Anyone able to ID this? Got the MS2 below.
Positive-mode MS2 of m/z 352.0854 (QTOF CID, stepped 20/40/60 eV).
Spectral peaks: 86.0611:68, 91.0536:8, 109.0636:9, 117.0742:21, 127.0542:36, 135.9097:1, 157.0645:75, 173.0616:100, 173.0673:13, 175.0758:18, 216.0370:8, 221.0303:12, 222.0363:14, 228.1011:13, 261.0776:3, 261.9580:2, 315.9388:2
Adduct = [M+H]+
Formula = C16H17NO6S
Groups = carboxylic acid; methoxy; sulfonamide; benzene ring; morpholine
Smiles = COc1ccc(S(=O)(=O)N2CCOCC2C(=O)O)c2ccccc12
